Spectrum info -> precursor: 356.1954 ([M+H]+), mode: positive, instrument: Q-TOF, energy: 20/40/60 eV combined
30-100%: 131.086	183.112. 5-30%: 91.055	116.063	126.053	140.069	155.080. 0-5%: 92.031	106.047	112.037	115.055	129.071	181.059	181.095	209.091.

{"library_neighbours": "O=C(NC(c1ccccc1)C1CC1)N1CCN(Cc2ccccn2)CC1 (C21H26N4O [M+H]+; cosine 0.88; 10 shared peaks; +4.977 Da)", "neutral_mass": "355.1871", "formula": "C18H24F3N3O", "fragments": "183.112 C7H14F3N2+; 140.069 C5H9F3N+; 91.055 C7H7+", "diagnostic_ions": "91.055 = benzyl/tropylium", "smiles": "O=C(NCc1ccc2c(c1)CCC2)N1CCCN(CC(F)(F)F)CC1"}
